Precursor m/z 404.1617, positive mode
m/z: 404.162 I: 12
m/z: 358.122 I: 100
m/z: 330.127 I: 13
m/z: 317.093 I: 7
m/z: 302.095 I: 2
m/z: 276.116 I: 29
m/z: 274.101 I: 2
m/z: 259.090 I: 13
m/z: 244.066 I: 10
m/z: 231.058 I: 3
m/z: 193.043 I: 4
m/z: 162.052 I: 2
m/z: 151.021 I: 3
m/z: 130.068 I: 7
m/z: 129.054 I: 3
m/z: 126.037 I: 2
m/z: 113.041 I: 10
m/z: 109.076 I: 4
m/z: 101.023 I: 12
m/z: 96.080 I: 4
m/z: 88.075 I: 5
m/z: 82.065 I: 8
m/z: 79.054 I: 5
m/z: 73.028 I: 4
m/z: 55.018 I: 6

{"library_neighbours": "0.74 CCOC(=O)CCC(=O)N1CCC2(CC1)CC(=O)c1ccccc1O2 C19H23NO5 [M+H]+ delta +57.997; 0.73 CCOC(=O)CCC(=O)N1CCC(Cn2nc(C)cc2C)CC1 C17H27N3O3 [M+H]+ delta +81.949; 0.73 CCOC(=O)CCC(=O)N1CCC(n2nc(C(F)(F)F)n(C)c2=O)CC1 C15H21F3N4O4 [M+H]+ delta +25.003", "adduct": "[M+H]+", "formula": "C20H25N3O4S", "groups": "ester, amide, methoxy, benzene ring, piperidine", "smiles": "CCOC(=O)CCC(=O)N1CCC(c2nnc(-c3ccccc3OC)s2)CC1", "instrument": "Orbitrap ID-X", "collision_energy": "NCE 20/30/60 merged"}
